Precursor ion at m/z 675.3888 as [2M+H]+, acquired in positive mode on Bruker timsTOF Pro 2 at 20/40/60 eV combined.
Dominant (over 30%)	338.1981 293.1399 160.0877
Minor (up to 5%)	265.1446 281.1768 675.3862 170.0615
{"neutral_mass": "337.1903", "formula": "C19H23N5O", "fragments": "338.1981 C19H24N5O+, 293.1399 C17H17N4O+, 160.0877 C9H10N3+", "smiles": "Cc1cc(C)n2cc(CNc3ccc(C(=O)N(C)C)c(C)c3)nc2n1", "name": "4-[({5,7-dimethylimidazo[1,2-a]pyrimidin-2-yl}methyl)amino]-N,N,2-trimethylbenzamide"}
